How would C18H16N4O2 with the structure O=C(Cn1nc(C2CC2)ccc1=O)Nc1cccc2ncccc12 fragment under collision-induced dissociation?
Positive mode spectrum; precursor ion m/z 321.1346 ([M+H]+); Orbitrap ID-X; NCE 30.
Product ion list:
dominant, >30% at m/z 145.076 / 321.134 / 149.071 / 177.066.
intermediate, 5-30% at m/z 185.071 / 171.055.
